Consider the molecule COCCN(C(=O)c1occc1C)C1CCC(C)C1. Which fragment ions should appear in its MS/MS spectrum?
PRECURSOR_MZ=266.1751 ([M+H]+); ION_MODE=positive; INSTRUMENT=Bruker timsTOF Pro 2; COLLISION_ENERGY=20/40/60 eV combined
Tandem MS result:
Tall (> 30 %): 109.0287; 152.0711
Medium (5–30 %): 184.0975; 234.1490
Short (≤ 5 %): 81.0334; 83.0853; 266.1757
